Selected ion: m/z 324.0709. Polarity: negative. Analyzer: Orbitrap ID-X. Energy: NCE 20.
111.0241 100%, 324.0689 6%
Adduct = [M-H]-
Formula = C15H16FNO4S
Precursor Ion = C15H15FNO4S-
Smiles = COc1ccccc1NS(=O)(=O)CCOc1ccc(F)cc1
